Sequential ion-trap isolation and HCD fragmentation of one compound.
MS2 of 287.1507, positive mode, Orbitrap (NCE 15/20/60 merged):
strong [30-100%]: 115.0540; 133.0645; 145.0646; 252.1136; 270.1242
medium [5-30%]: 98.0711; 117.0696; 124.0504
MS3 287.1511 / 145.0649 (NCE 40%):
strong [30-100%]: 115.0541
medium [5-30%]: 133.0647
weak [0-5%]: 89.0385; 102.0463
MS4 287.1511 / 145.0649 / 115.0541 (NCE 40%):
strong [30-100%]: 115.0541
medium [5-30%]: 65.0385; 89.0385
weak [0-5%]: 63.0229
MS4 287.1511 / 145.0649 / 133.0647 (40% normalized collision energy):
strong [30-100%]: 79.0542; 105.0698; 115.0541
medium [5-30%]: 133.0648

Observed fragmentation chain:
C15H19N4O2+, minus C5H10N4O gives C10H9O+, minus CH2O gives C9H7+
C15H19N4O2+, minus C5H10N4O gives C10H9O+, minus C gives C9H9O+
Q: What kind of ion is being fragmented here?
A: [M+H]+
Q: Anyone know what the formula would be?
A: C15H18N4O2
Q: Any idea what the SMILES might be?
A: COc1cccc2c1CCC2(N)C(=O)Nc1ccn(C)n1
